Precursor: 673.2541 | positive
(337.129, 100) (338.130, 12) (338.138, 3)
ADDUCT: [2M+H]+
FORMULA: C18H16N4O3
PRECURSOR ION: C36H33N8O6+
FRAGMENTS: 337.129 C18H17N4O3+
RDBE: 13
INSTRUMENT: Bruker timsTOF Pro 2
COLLISION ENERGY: 20 eV
CCS: 259.4
